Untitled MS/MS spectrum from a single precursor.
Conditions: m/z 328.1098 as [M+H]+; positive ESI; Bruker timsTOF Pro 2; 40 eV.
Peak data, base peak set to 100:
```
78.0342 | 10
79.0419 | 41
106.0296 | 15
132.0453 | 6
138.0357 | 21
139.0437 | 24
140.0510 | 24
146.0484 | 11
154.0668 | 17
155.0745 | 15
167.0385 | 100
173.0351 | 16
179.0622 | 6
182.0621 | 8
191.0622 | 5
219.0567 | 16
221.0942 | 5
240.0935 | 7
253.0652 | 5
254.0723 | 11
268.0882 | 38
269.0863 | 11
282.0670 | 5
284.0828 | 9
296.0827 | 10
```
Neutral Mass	327.1019
Precursor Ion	C17H15FN3O3+
Fragments	268.0882 C15H11FN3O+; 219.0567 C11H8FN2O2+; 167.0385 C8H6FNO2+; 154.0668 C8H9FNO+; 140.0510 C7H7FNO+; 139.0437 C7H6FNO+; 138.0357 C7H5FNO+; 79.0419 C5H5N+
Formula	C17H14FN3O3
Rdbe	12
Groups	amide, methoxy, benzene ring, pyridine, aryl fluoride
Smiles	COc1cc(F)ccc1N(C)C(=O)c1cc(-c2cccnc2)on1
